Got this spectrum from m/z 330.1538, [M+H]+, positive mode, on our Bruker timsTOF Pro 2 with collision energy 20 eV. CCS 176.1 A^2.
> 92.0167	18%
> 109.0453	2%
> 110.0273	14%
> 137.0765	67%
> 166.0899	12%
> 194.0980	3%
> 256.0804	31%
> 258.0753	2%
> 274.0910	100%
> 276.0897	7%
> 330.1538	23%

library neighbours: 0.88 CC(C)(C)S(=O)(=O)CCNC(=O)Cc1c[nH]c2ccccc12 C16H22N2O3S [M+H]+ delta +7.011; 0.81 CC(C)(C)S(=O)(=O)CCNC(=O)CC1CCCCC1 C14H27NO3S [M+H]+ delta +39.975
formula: C16H24FNO3S
fragments: 274.0910 C12H17FNO3S+; 256.0804 C12H15FNO2S+; 166.0899 C6H16NO2S+; 137.0765 C9H10F+; 110.0273 C2H8NO2S+; 92.0167 C2H6NOS+
smiles: C(C)(C)(C)S(=O)(=O)CCNC(=O)C(C)(C)c1ccc(F)cc1
